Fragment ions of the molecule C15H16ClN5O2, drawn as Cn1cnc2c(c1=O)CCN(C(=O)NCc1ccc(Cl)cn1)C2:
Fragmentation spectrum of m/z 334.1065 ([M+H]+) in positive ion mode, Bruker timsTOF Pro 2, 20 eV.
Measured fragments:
Big peaks (over 30%): 169.0171 [C7H6ClN2O+]	166.0983 [C8H12N3O+] | Mid-size peaks (5 to 30%): 192.0775 [C9H10N3O2+]	126.0110 [C6H5ClN+] | Small peaks (up to 5%): 334.1073 [C15H17ClN5O2+]
Ion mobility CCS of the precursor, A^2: 181.4
